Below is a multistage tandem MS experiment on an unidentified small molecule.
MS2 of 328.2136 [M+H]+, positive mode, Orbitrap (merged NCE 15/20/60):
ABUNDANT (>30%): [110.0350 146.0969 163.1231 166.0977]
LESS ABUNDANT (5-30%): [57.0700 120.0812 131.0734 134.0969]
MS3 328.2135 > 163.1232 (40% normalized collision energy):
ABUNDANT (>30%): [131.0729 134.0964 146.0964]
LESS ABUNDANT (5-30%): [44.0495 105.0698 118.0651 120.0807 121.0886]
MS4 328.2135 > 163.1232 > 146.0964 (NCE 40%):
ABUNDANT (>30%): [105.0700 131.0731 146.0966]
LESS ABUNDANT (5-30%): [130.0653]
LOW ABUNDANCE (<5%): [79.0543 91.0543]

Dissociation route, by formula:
C18H26N5O+ -(C8H11N3O)-> C10H15N2+ -(H3N)-> C10H12N+
Best-fit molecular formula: C18H25N5O. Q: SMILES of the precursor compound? CN1CCN(C(=O)Nc2cnn(C(C)(C)C)c2)Cc2ccccc21.
